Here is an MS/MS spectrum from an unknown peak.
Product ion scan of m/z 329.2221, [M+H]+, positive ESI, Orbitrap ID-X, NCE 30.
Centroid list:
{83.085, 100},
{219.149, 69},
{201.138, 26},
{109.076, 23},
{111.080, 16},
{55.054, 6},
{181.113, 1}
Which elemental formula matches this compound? C20H28N2O2. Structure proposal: O=C(Nc1ccccc1NC(=O)C1CCCCC1)C1CCCCC1.
